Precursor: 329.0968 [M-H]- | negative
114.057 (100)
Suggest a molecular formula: C17H18N2O3S
Assign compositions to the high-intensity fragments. 114.057 C5H8NO2-
Unsaturation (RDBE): 10
What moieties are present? carboxylic acid; amide; benzene ring; pyrrolidine; thiazole
Any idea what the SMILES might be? Cc1ccc(-c2nc(CC(=O)N3CCCC3C(=O)O)cs2)cc1
Instrument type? Bruker timsTOF Pro 2
CE: 60 eV
CCS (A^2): 198.2
